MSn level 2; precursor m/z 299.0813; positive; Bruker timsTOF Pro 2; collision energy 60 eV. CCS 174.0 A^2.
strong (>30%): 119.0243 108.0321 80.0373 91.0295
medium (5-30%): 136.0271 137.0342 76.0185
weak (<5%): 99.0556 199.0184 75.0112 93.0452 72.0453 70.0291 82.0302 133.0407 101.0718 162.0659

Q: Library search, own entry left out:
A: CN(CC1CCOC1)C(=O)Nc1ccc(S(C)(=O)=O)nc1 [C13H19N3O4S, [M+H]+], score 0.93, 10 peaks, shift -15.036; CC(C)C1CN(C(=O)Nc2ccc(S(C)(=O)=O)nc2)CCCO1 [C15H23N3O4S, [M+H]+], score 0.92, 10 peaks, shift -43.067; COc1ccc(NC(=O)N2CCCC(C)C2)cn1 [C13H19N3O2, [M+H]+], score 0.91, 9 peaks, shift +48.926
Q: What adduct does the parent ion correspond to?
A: [M+H]+
Q: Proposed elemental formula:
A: C11H14N4O4S
Q: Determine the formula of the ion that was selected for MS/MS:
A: C11H15N4O4S+
Q: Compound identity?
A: N-(6-methanesulfonylpyridin-3-yl)-3-oxopiperazine-1-carboxamide
Q: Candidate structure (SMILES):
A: CS(=O)(=O)c1ccc(NC(=O)N2CCNC(=O)C2)cn1
